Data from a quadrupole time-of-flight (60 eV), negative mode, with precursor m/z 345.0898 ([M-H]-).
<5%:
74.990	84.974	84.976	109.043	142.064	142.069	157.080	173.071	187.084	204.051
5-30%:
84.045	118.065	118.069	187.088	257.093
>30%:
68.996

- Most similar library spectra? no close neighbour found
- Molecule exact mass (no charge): 346.0963
- Which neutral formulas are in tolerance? C11H21Cl2FN4O3 (-1.1 ppm), C10H23N2O7PS (+2.1 ppm), C15H17F3N2O2S (+2.3 ppm), C17H15F5O2 (-6.2 ppm), C13H11FN8O3 (+9.4 ppm); 101 CHNOPSFCl formulas within 10 ppm
- Which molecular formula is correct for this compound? C15H17F3N2O2S
- In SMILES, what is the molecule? CC(=O)N1CSCC1C(=O)NC(C)(c1ccccc1)C(F)(F)F
